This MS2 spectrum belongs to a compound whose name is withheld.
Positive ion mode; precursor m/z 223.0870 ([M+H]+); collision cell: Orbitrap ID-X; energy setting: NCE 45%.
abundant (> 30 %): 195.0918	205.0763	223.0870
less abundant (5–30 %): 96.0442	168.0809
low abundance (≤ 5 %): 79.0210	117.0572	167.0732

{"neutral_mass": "222.0793", "precursor_ion": "C14H11N2O+", "fragments": "205.0763 C14H9N2+, 195.0918 C13H11N2+", "neutral_losses": "H2O (water) to 205.0763, CO (carbon monoxide) to 195.0918", "formula": "C14H10N2O", "rdbe": "11", "class": "Indolines", "groups": "lactam; benzene ring; pyridine", "smiles": "c1(C=C2C(=O)Nc3ccccc32)ccccn1"}
